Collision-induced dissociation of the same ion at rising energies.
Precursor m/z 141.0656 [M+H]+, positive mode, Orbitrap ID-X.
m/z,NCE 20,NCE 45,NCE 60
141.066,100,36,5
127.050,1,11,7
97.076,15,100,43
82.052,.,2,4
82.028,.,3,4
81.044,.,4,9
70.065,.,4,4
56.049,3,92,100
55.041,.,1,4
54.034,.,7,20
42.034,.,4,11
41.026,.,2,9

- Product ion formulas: 127.050 C5H7N2O2+; 97.076 C5H9N2+
- Neutral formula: C6H8N2O2
- Suggested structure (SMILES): O=C(O)c1cnc(C)n1C
